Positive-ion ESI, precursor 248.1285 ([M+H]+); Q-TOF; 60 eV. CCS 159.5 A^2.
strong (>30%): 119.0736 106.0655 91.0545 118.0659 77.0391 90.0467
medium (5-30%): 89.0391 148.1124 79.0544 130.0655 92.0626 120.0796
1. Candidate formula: C14H17NO3
2. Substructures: carboxylic acid; lactam; benzene ring
3. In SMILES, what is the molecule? CCCc1ccc(N2CC(C(=O)O)CC2=O)cc1
